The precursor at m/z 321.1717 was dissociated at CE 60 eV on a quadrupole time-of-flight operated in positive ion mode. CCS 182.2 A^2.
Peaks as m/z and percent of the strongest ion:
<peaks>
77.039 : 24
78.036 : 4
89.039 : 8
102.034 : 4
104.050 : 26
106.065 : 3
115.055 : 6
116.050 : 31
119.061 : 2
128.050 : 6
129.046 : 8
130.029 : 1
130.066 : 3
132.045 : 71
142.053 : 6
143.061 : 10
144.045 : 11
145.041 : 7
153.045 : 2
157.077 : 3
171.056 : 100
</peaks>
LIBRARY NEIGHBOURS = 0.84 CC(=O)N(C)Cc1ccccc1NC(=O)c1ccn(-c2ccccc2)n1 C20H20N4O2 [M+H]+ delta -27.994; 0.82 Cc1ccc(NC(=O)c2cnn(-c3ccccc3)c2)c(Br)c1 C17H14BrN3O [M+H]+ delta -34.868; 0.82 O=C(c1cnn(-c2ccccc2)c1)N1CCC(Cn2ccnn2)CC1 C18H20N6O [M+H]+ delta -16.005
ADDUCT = [M+H]+
CANDIDATE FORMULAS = C19H20N4O (+2.2 ppm), C19H28S2 (+3.7 ppm), C15H26ClFN2O2 (-7.1 ppm); 30 CHNOPSFCl formulas within 10 ppm
FORMULA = C19H20N4O
FRAGMENTS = 171.056 C10H7N2O+; 132.045 C8H6NO+; 116.050 C8H6N+
RDBE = 12
SMILES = CN(C)Cc1ccccc1NC(=O)c1cnn(-c2ccccc2)c1
NAME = N-{2-[(dimethylamino)methyl]phenyl}-1-phenyl-1H-pyrazole-4-carboxamide
